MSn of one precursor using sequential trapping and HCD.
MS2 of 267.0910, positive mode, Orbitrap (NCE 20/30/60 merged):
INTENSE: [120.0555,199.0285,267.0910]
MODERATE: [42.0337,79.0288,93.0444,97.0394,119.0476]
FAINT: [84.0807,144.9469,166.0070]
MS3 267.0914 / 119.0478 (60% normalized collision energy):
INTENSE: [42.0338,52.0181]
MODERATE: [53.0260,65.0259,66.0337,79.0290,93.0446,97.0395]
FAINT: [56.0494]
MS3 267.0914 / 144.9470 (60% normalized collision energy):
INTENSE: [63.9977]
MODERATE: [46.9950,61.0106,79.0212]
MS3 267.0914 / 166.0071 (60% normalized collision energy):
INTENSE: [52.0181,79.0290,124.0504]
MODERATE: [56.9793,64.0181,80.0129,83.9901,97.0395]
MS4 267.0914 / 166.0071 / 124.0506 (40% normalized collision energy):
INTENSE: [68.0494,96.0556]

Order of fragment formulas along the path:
C11H15N4O2S+, minus C5H10NO2S gives C6H5N3+
C11H15N4O2S+, minus C5H11NO gives C6H4N3OS+
- State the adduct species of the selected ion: [M+H]+
- What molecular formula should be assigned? C11H14N4O2S
- In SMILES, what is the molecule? CCC1CC1NS(=O)(=O)c1cnc2cccnn12
